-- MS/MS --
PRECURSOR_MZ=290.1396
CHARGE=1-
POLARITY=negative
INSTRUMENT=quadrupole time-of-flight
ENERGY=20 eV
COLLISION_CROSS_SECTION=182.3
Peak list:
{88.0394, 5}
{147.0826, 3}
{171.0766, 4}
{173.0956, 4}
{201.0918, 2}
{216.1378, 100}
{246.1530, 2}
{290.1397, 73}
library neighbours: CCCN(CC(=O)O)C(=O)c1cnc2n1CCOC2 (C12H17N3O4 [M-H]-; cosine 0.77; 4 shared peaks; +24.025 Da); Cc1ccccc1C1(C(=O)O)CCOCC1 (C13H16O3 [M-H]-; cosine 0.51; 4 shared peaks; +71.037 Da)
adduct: [M-H]-
candidate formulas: C14H23F2NOS (+0.1 ppm), C16H21NO4 (-0.6 ppm), C11H21F4NO3 (+3.8 ppm), C9H18FN7O3 (+4.7 ppm), C12H17N7O2 (+8.6 ppm); 16 CHNOPSFCl formulas within 10 ppm
formula: C16H21NO4
fragments: 216.1378 C14H18NO-, 173.0956 C12H13O-, 88.0394 C3H6NO2-
groups: carboxylic acid, amide, benzene ring
smiles: Cc1ccc(C2OCCCC2C(=O)N(C)CC(=O)O)cc1
